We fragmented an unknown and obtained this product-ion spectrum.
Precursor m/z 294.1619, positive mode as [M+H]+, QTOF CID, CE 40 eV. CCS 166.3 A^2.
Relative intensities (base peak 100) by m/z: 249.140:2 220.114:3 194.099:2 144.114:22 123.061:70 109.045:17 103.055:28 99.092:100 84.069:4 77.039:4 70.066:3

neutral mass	293.1540
fragments	123.061 C8H8F+; 103.055 C8H7+; 99.092 C5H11N2+
diagnostic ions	109.045 = fluorobenzyl
formula	C15H20FN3O2
rdbe	7
groups	amide, tertiary amine, benzene ring, piperazine, aryl fluoride
smiles	NC(=O)CN1CCN(C(=O)CCc2ccccc2F)CC1
